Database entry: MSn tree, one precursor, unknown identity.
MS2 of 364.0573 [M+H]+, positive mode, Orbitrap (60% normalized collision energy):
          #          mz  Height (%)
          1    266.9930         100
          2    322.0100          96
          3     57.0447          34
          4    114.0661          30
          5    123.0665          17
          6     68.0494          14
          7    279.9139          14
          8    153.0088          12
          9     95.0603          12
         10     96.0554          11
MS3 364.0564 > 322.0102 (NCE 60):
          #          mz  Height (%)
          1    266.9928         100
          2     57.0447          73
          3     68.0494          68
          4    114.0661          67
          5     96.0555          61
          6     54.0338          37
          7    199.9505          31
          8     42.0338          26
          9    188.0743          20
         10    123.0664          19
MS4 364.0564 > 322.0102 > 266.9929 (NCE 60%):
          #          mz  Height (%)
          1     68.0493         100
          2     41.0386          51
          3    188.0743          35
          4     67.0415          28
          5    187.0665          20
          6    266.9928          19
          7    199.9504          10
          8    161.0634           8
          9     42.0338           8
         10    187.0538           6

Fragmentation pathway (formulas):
C15H16BrFN5+ -(C3H6)-> C12H10BrFN5+ -(CHN3)-> C11H9BrFN2+
- Identify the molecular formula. C15H15BrFN5
- Structure, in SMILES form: Cc1nc(-c2cnc(-c3ccc(Br)cc3F)[nH]2)n(C(C)C)n1
